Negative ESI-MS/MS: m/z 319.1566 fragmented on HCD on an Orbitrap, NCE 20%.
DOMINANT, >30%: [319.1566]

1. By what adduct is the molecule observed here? [M-H]-
2. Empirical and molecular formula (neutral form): C19H20N4O
